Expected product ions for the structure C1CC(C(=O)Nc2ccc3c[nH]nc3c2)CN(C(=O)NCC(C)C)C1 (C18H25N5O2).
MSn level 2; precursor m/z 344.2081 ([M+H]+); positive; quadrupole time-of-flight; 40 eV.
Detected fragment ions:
- MID (5-30%): 132.0565; 146.0718; 160.0510; 172.0514; 183.1494; 186.0668; 211.1445; 227.1299; 228.1135
- HIGH (>30%): 84.0816; 112.0763; 134.0720
Collision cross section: 190.9
